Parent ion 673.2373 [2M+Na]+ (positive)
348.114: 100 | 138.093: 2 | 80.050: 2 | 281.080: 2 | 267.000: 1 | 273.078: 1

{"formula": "C15H17F2N3O3", "rdbe": "8", "smiles": "O=C1CC2(NC(=O)c3ccc(OC(F)F)nc3)CCCCC2N1", "instrument": "Bruker timsTOF Pro 2", "collision_energy": "60 eV", "ccs": "243.8"}
